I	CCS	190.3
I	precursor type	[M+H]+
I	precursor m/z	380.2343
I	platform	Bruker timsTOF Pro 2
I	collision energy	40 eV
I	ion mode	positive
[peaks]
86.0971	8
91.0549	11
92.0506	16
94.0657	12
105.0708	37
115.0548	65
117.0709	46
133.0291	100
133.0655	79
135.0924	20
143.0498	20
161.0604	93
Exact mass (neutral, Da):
379.2260
Write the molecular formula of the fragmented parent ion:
C23H30N3O2+
Main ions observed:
161.0604 C10H9O2+, 133.0655 C9H9O+, 133.0291 C8H5O2+, 117.0709 C9H9+, 115.0548 C9H7+
Ion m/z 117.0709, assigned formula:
C9H9+
Name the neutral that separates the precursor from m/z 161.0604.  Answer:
C13H21N3
Based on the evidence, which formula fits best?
C23H29N3O2
Determine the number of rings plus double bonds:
11
What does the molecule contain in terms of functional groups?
amide, tertiary amine, benzene ring, pyridine, piperidine
Inferred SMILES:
CN(Cc1cccnc1)CC1CCCN(C(=O)c2ccccc2OC2CC2)C1
Compound:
{[1-(2-cyclopropoxybenzoyl)piperidin-3-yl]methyl}(methyl)[(pyridin-3-yl)methyl]amine
